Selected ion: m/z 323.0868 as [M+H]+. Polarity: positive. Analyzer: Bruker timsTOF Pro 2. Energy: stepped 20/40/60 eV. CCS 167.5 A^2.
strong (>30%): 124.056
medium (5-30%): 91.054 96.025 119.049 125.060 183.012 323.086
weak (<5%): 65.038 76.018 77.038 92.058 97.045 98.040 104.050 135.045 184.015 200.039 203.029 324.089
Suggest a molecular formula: C15H15FN2O3S
In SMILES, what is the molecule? CC(NS(=O)(=O)c1cccc2c1OCC2)c1ncccc1F
